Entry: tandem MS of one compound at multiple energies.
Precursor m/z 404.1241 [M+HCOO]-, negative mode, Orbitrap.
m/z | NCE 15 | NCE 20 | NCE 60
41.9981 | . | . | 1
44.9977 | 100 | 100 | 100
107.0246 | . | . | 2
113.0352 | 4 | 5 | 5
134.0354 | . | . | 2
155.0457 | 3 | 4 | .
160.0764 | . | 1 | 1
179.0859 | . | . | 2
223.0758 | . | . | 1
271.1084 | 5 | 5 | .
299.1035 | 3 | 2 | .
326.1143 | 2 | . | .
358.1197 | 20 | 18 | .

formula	C21H17N3O3
smiles	O=C(NCc1ncccn1)c1ccc2c(c1)CC(c1ccccc1)OC2=O
